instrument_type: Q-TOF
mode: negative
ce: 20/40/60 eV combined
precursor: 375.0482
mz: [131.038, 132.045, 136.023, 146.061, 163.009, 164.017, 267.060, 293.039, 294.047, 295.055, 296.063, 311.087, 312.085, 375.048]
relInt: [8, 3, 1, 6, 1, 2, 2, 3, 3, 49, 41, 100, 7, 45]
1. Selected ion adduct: [M-H]-
2. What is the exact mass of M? 376.0551
3. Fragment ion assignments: 311.087 C17H15N2O2S-; 296.063 C16H12N2O2S-; 295.055 C16H11N2O2S-
4. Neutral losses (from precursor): O2S (sulfur dioxide) to 311.087
5. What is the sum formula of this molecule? C17H16N2O4S2
6. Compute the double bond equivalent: 11
7. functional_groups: methoxy; benzene ring; thiophene; pyrimidine
8. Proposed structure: s1c2c(c3c(=O)[nH]c(Cc4cccc(OC)c4)nc13)CCS(=O)(=O)C2
